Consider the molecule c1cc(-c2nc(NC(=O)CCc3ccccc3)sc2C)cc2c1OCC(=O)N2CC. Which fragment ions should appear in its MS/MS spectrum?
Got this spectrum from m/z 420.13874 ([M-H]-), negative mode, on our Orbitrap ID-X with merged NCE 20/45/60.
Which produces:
41.99806 2 CNO-
173.07120 100
217.04326 5 C11H9N2OS-
261.06960 9 C13H13N2O2S-
288.08054 12 C14H14N3O2S-
349.10126 3 C20H17N2O2S-
420.13884 72 C23H22N3O3S-
